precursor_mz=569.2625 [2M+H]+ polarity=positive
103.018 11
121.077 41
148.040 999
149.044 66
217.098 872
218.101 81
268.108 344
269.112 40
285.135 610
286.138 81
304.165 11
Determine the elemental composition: C15H16N4O2. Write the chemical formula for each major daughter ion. 285.135 C15H17N4O2+; 268.108 C15H14N3O2+; 217.098 C12H13N2O2+; 148.040 C8H6NO2+; 121.077 C7H9N2+. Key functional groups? amide; benzene ring; pyrrolidine; pyrazole. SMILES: NC(=O)c1ccc(C(=O)N2CCCC2c2cn[nH]c2)cc1. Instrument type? Bruker timsTOF Pro 2. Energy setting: 40 eV. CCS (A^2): 230.1.
